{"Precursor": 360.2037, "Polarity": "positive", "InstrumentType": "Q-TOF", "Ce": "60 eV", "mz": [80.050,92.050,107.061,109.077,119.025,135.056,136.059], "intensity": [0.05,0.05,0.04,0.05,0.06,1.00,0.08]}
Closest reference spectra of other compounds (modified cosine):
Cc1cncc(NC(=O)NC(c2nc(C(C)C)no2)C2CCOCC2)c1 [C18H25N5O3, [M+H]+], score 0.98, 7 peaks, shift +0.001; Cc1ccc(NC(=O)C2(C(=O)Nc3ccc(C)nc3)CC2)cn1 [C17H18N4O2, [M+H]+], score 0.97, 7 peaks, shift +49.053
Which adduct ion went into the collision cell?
[M+H]+
Which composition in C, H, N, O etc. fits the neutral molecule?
C18H25N5O3
Unsaturation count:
9
Substructure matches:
urea; pyridine
Canonical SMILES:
CC(C)c1noc(C(NC(=O)Nc2ccc(C)nc2)C2CCOCC2)n1
Title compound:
3-(6-methylpyridin-3-yl)-1-[(oxan-4-yl)[3-(propan-2-yl)-1,2,4-oxadiazol-5-yl]methyl]urea
